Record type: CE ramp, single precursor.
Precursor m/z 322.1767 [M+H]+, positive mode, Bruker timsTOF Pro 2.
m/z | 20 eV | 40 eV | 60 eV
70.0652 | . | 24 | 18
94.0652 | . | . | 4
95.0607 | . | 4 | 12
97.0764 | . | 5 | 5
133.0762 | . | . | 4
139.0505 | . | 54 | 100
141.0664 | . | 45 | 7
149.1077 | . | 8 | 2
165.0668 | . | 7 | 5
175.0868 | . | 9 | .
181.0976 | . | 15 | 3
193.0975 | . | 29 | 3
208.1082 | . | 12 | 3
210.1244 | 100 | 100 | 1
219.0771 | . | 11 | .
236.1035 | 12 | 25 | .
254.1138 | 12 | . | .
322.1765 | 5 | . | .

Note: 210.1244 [C10H16N3O2+] is the top peak at low CE, replaced by 139.0505 [C6H7N2O2+] once the energy is high.
fragments	254.1138 C11H16N3O4+, 236.1035 C11H14N3O3+, 219.0771 C11H11N2O3+, 210.1244 C10H16N3O2+, 208.1082 C10H14N3O2+, 193.0975 C10H13N2O2+, 181.0976 C9H13N2O2+, 141.0664 C6H9N2O2+
formula	C16H23N3O4
smiles	Cn1nc(C2CCCN(C(=O)OC3CCCC3)C2)cc1C(=O)O
